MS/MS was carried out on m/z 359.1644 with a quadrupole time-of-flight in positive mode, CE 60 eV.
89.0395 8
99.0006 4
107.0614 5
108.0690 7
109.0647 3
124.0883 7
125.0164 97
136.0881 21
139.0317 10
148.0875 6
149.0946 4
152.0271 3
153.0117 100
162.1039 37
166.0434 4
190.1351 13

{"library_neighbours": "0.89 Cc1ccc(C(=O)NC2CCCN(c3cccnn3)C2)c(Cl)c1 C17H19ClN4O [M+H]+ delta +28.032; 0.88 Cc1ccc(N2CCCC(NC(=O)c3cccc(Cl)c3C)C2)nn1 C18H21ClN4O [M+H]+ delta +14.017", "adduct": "[M+H]+", "candidate_formulas": "C11H21F3N6O4 (-1.4 ppm), C15H31ClO5S (-2.7 ppm), C19H23ClN4O (+3.0 ppm); 74 CHNOPSFCl formulas within 10 ppm", "formula": "C19H23ClN4O", "fragments": "166.0434 C9H9ClN+, 153.0117 C8H6ClO+, 148.0875 C8H10N3+, 125.0164 C7H6Cl+, 124.0883 C6H10N3+, 108.0690 C6H8N2+, 89.0395 C7H5+", "groups": "amide; benzene ring; piperidine; pyrimidine; aryl chloride", "name": "4-chloro-N-[1-(6-ethylpyrimidin-4-yl)piperidin-3-yl]-2-methylbenzamide", "smiles": "CCc1cc(N2CCCC(NC(=O)c3ccc(Cl)cc3C)C2)ncn1"}
